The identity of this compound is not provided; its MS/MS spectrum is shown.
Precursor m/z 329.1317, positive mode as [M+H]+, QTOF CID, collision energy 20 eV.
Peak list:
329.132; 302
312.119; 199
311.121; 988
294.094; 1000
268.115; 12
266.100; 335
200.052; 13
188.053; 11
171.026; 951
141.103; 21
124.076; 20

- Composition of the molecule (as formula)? C15H18F2N2O4
- Structure, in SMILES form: COc1c(F)ccc(F)c1C(=O)N1CCCC(O)(CC(N)=O)C1
- So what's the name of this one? 2-[1-(3,6-difluoro-2-methoxybenzoyl)-3-hydroxypiperidin-3-yl]acetamide
